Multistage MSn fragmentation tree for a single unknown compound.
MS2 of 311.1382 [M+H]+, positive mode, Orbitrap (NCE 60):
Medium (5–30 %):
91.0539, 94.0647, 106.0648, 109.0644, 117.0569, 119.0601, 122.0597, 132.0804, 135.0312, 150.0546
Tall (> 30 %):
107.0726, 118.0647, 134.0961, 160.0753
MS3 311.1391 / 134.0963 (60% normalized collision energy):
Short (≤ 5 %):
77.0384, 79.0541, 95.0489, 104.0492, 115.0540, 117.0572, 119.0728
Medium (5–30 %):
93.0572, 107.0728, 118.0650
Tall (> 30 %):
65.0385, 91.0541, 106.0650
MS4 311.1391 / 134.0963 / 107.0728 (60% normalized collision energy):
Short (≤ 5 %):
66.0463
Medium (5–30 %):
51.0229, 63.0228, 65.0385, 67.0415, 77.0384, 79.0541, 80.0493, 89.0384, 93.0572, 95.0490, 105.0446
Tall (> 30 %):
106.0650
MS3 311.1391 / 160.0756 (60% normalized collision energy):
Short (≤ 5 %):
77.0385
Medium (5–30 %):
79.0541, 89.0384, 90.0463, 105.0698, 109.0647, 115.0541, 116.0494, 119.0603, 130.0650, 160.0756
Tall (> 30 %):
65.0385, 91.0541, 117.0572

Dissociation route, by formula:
C18H19N2O3+, minus C9H7NO3 gives C9H12N+, minus C2H3 gives C7H9N+
C18H19N2O3+, minus C8H9NO2 gives C10H10NO+
formula	C18H18N2O3
smiles	c1(C)ccc(NC2CC(=O)N(c3ccccc3OC)C2=O)cc1
